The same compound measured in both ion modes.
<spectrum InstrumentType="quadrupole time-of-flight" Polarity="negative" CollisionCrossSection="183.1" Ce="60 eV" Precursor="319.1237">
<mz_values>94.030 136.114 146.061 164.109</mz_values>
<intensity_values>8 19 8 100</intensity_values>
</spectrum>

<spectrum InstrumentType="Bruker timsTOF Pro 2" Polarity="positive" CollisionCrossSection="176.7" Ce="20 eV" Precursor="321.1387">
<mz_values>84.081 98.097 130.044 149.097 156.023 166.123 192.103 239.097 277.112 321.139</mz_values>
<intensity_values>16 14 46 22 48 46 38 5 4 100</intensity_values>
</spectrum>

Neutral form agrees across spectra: 320.1310 from 319.1237 as [M-H]-; 320.1314 from 321.1387 as [M+H]+.
FORMULA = C15H20N4O2S
FRAGMENTS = from the [M-H]- precursor, 164.109 C10H14NO-; 146.061 C9H8NO-; 136.114 C9H14N-; 94.030 C5H4NO-
SMILES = C1(C)CCN(C(=O)Nc2nnc(CC)s2)C(c2ccco2)C1
